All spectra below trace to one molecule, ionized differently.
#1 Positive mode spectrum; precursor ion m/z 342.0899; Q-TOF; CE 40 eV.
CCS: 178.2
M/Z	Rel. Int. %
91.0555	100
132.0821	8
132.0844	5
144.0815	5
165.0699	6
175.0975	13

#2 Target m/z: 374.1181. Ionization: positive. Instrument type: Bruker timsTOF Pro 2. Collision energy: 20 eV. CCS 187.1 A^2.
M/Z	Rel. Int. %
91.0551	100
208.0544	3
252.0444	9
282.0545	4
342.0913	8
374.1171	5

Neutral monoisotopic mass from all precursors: 373.1088 from 342.0899 as [M+H-CH3OH]+, 373.1108 from 374.1181 as [M+H]+.
{"formula": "C18H19N3O4S", "fragments": "from the [M+H]+ precursor, 342.0913 C17H16N3O3S+, 282.0545 C11H12N3O4S+, 91.0551 C7H7+", "smiles": "C(=O)(Cn1nc(-c2cccs2)oc1=O)N(CCOC)Cc1ccccc1", "name": "N-benzyl-N-(2-methoxyethyl)-2-[2-oxo-5-(thiophen-2-yl)-2,3-dihydro-1,3,4-oxadiazol-3-yl]acetamide"}
